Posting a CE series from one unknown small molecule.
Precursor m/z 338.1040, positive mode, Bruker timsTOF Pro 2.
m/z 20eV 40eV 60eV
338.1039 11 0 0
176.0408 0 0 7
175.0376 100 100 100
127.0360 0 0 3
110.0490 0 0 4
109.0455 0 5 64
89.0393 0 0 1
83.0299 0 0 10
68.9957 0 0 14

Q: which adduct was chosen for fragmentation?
[M+H]+
Annotate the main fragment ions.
175.0376 C8H6F3O+; 68.9957 CF3+
Based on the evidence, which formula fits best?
C14H18F3NO3S
Which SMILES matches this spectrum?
CCN(Cc1ccc(OC(F)(F)F)cc1)C1CCS(=O)(=O)C1
